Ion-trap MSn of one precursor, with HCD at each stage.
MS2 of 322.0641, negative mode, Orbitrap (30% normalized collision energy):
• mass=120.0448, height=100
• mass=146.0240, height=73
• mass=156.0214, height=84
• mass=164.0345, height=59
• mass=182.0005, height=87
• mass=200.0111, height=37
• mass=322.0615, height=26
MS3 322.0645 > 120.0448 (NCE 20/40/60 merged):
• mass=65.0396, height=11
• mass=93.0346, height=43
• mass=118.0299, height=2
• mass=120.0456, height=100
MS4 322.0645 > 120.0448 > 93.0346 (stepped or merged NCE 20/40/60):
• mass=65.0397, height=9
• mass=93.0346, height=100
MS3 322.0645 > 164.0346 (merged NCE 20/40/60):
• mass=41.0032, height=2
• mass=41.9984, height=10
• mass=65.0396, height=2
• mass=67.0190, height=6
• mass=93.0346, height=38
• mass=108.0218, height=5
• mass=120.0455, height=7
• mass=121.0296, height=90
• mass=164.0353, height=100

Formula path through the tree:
C16H14ClFNO3- -(C9H8ClFO2)-> C7H6NO- -(CHN)-> C6H5O-
C16H14ClFNO3- -(C8H8ClF)-> C8H6NO3-
ADDUCT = [M-H]-
FORMULA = C16H15ClFNO3
NAME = 4-FLUOROPHENETHYL 4-CHLORO-3-HYDROXYBENZYLCARBAMATE
SMILES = O=C(NCc1ccc(Cl)c(O)c1)OCCc1ccc(F)cc1
